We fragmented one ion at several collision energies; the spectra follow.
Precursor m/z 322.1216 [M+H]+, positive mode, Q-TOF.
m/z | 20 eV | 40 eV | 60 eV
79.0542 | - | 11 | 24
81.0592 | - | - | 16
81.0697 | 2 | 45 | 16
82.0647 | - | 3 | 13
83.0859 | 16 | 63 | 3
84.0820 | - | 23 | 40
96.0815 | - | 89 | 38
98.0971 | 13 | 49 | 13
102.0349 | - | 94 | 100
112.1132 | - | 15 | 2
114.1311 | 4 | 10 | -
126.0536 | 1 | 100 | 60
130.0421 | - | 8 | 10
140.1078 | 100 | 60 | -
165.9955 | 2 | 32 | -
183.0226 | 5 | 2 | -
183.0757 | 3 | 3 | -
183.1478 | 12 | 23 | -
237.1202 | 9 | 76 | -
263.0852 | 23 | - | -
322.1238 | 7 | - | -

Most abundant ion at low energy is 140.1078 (C8H14NO+); at high energy it is 102.0349 (C7H4N+).
{"fragments": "263.0852 C13H15N2O2S+, 165.9955 C7H4NO2S+, 140.1078 C8H14NO+, 112.1132 C7H14N+, 102.0349 C7H4N+, 98.0971 C6H12N+, 96.0815 C6H10N+, 84.0820 C5H10N+", "formula": "C15H19N3O3S", "smiles": "C1CCCC(NS(=O)(=O)c2ccc(C#N)cc2)(C(=O)NC)C1"}
